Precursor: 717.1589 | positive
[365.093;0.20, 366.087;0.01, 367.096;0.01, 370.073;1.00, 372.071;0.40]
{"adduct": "[2M+Na]+", "formula": "C17H15ClFN3O2", "fragments": "370.073 C17H15ClFN3NaO2+", "instrument": "Bruker timsTOF Pro 2", "collision_energy": "stepped 20/40/60 eV", "ccs": "250.4"}
